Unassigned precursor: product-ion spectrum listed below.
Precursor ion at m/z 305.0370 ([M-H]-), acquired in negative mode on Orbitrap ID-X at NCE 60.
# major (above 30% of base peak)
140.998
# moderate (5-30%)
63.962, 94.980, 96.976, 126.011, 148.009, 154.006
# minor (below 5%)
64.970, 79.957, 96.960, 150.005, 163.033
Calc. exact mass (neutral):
306.0441
What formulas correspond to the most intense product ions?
96.960 HO4S-, 79.957 O3S-, 63.962 O2S-
Determine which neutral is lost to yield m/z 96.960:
C11H13ClN2
Deduce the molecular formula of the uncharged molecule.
C11H15ClN2O4S
Can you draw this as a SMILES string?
c1(Cl)ccc(OC)c(NS(=O)(=O)N2CCOCC2)c1
